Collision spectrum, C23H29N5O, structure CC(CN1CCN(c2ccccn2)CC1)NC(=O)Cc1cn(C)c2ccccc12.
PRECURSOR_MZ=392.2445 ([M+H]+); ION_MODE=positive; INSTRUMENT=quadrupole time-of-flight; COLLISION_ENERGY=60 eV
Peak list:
mass_to_charge: [78.034, 121.077, 143.074, 144.082, 147.092, 172.076]
relInt: [3, 10, 3, 100, 6, 3]
